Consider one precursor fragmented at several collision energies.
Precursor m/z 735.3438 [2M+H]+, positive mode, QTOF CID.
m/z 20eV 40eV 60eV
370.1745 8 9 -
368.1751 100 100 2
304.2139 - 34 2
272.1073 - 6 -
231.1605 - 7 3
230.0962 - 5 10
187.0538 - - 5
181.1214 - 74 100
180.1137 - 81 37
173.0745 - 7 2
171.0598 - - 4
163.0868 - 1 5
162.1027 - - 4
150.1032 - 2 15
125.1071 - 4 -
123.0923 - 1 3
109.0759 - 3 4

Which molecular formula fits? C16H25N5O3S
Structure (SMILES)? n1cc(C2CN(S(=O)(=O)c3cn(CC(C)C)cn3)CCO2)cn1CC
